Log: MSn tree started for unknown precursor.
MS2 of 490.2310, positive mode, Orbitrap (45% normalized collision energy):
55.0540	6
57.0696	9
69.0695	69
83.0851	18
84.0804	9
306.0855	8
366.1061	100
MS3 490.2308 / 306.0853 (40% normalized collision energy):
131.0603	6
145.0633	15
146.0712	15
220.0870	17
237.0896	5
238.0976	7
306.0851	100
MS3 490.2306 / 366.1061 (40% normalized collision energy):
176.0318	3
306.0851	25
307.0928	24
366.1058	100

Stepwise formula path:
C26H31F3N3O3+, minus C11H20O2 gives C15H11F3N3O+
C26H31F3N3O3+, minus C9H16 gives C17H15F3N3O3+
Ionized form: [M+H]+. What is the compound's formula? C26H30F3N3O3. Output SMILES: CC1CC(n2c(Nc3ccc(OC(F)(F)F)cc3)nc3cc(CCC(=O)O)ccc32)CC(C)(C)C1.
